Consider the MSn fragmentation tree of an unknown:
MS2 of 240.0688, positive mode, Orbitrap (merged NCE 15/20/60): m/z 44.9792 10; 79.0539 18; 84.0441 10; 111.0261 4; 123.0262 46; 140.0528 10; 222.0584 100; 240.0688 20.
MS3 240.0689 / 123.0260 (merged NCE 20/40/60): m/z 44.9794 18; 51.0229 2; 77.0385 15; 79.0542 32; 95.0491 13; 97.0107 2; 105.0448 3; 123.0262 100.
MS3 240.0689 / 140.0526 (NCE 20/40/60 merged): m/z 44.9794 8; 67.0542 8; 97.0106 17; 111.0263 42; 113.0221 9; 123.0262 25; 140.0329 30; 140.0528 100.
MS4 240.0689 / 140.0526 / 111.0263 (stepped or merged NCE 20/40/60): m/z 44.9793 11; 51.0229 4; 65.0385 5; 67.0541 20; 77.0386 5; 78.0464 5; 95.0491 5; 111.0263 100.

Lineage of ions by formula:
C11H14NO3S+, minus C4H7NO3 gives C7H7S+
C11H14NO3S+, minus C4H4O3 gives C7H10NS+, minus CH3N gives C6H7S+
Question: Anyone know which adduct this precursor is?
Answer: [M+H]+
Question: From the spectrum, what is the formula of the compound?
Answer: C11H13NO3S
Question: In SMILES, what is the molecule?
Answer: O=C(O)CCC(=O)N1CCc2sccc2C1
